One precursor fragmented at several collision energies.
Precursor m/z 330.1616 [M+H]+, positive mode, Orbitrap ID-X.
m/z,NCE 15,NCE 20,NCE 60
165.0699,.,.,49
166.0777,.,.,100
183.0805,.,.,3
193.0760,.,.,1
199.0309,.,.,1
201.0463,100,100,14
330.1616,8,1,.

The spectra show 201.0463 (C13H10Cl+) as the strongest signal at low energy, with 166.0777 (C13H10+) taking its place at high energy.
- Major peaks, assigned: 201.0463 C13H10Cl+; 166.0777 C13H10+; 165.0699 C13H9+
- Best-fit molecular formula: C20H24ClNO
- Which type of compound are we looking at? Benzenoids > Benzene and substituted derivatives > Diphenylmethanes
- Please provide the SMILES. Clc1ccc(C(OCCN2CCCCC2)c2ccccc2)cc1
- Which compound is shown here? cloperastine
